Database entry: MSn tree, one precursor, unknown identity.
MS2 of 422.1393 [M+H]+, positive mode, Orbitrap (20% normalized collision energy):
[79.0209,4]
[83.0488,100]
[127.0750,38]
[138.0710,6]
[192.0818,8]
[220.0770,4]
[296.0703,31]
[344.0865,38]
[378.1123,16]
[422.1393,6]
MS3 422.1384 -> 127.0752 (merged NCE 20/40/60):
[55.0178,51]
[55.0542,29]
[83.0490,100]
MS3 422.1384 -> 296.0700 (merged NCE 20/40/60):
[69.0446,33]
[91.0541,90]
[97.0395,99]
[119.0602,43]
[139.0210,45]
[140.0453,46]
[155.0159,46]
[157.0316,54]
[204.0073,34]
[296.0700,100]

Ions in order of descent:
C19H24N3O6S+ -(C12H13N3O4S)-> C7H11O2+
C19H24N3O6S+ -(C7H10O2)-> C12H14N3O4S+
- Suggest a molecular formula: C19H23N3O6S
- What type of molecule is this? Azaspirodecane derivatives
- Assigned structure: Cc1ccc(S(=O)(=O)CCc2noc(C(=O)N3CCC4(CC3)OCCO4)n2)cc1
- Proper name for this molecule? 8-{3-[2-(4-METHYLBENZENESULFONYL)ETHYL]-1,2,4-OXADIAZOLE-5-CARBONYL}-1,4-DIOXA-8-AZASPIRO[4.5]DECANE
